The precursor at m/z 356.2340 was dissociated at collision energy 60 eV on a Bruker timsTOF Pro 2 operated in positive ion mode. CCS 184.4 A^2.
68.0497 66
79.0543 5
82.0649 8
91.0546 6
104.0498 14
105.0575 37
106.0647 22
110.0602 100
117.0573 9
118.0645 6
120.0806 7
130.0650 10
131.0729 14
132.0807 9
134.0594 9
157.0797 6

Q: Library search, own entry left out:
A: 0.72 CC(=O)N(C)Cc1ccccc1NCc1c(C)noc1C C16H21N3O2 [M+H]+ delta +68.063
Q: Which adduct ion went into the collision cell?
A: [M+H]+
Q: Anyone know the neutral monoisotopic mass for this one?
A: 355.2260
Q: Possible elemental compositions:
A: C21H29N3O2 (+2.1 ppm), C17H35ClFNO3 (-6.3 ppm), C18H33N3O2S (-7.4 ppm), C15H34ClN3O4 (+8.3 ppm); 31 CHNOPSFCl formulas within 10 ppm
Q: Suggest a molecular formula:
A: C21H29N3O2
Q: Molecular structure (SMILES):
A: Cc1ccc(C(=O)N2CC(C)CC(C)C2)cc1NCc1c(C)noc1C
Q: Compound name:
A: N-[(3,5-dimethyl-1,2-oxazol-4-yl)methyl]-5-(3,5-dimethylpiperidine-1-carbonyl)-2-methylaniline
